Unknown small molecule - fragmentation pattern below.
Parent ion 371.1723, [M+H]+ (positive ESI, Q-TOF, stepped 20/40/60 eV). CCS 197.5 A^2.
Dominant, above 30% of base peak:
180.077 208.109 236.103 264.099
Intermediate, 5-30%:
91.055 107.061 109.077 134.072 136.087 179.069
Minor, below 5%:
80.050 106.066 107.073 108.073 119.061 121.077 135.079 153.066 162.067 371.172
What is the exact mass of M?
370.1641
What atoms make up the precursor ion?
C19H23N4O4+
Peak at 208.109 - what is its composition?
C10H14N3O2+
Neutral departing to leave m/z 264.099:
C7H9N
Structurally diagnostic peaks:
91.055 = benzyl/tropylium
Suggest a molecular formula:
C19H22N4O4
Detected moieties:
amide; carbamate; benzene ring
What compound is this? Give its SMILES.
CCOC(=O)N1CCc2nn(CC(=O)NCc3ccccc3)c(=O)cc2C1
